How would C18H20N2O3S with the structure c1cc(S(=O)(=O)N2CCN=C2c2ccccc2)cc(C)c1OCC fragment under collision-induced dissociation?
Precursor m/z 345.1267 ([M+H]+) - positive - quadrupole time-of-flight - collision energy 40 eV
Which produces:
(79.054,34) | (91.054,93) | (105.070,22) | (106.042,17) | (107.086,13)
(115.055,16) | (123.045,55) | (135.081,100) | (145.077,22) | (151.076,20)
(163.087,21) | (199.043,20)
CCS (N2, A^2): 178.4
